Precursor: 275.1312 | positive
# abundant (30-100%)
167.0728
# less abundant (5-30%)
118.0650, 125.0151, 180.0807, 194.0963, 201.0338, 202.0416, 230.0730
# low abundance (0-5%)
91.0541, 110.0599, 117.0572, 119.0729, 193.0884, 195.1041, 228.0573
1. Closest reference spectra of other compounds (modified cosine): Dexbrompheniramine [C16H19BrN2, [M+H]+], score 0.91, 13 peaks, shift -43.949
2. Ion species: [M+H]+
3. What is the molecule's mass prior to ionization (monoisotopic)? 274.1237
4. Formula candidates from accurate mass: C11H16F2N4O2 (-0.8 ppm), C16H19ClN2 (+0.9 ppm), C6H17ClF2N8 (+2.4 ppm); 10 CHNOPSFCl formulas within 5 ppm
5. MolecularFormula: C16H19ClN2
6. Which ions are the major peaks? 230.0730 C14H13ClN+, 202.0416 C12H9ClN+, 201.0338 C12H8ClN+, 194.0963 C14H12N+, 180.0807 C13H10N+, 167.0728 C12H9N+, 125.0151 C7H6Cl+, 118.0650 C8H8N+
7. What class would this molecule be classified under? Organoheterocyclic compounds > Pyridines and derivatives > Pheniramines
8. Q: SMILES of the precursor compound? c1cc(C(CCN(C)C)c2ccccn2)ccc1Cl
9. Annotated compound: Dexchlorpheniramine
10. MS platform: Orbitrap ID-X
11. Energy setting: NCE 60%
